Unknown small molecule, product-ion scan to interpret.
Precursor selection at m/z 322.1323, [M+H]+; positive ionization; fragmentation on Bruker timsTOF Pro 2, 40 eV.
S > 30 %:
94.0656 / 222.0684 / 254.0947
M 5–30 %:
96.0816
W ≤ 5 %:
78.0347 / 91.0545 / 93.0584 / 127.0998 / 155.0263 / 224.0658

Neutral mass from [M+H]+: 322.1323 - 1.0073 = 321.1250 Da.
Elemental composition C16H20ClN3O2 (+1.9 ppm, RDBE 8), picked from 45 formulas within 10 ppm.
Consistent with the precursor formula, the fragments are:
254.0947 C13H17ClNO2+, loss of C3H4N2
222.0684 C12H13ClNO+, loss of C4H8N2O
155.0263 C8H8ClO+, loss of C8H13N3O
96.0816 C6H10N+, loss of C10H11ClN2O2
94.0656 C6H8N+, loss of C10H13ClN2O2
Substructures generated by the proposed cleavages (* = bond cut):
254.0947 *C1CC(OC)CN1CCOc1cccc(Cl)c1
222.0684 *C1CC(*)N(CCOc2cccc(Cl)c2)C1
155.0263 *CCOc1cccc(Cl)c1
The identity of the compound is COC1CC(c2ncc[nH]2)N(CCOc2cccc(Cl)c2)C1, formula C16H20ClN3O2.
